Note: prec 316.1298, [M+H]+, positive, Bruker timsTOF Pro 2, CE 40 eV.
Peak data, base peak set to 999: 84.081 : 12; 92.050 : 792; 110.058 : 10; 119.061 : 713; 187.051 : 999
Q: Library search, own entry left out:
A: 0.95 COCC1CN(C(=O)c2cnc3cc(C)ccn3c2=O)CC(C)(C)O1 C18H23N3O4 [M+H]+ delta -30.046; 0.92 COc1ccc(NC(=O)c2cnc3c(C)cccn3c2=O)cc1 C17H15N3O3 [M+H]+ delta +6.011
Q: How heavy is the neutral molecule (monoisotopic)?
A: 315.1219
Q: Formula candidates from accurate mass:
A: C16H17N3O4 (+2.0 ppm), C13H21ClF3NO2 (+3.9 ppm), C11H23F2N3OS2 (-8.1 ppm); 43 CHNOPSFCl formulas within 10 ppm
Q: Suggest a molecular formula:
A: C16H17N3O4
Q: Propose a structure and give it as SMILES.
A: Cc1ccn2c(=O)c(C(=O)N3CCCCC3C(=O)O)cnc2c1
Q: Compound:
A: 1-{8-methyl-4-oxo-4H-pyrido[1,2-a]pyrimidine-3-carbonyl}piperidine-2-carboxylic acid
